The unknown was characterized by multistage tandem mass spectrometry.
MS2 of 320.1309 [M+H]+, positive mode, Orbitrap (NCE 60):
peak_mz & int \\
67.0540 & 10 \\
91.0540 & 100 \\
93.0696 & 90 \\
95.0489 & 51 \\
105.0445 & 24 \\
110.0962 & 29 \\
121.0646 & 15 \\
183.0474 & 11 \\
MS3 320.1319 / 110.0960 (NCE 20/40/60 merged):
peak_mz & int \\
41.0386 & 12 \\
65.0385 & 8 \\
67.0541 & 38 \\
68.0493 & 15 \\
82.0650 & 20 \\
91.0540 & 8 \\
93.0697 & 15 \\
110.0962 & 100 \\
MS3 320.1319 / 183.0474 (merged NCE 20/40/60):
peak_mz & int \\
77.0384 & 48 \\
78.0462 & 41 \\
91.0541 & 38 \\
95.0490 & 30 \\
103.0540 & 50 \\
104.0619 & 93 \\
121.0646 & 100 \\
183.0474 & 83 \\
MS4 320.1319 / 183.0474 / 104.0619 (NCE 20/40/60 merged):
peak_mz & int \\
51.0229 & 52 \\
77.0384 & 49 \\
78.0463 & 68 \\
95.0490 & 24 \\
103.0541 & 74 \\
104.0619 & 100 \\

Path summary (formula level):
C17H22NO3S+, minus C10H10O3S gives C7H12N+
C17H22NO3S+, minus C8H11NO gives C9H11O2S+, minus CH3O2S gives C8H8+
{"formula": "C17H21NO3S", "smiles": "CS(=O)(=O)c1ccc(CCC(=O)N2C3C=CCC2CC3)cc1"}
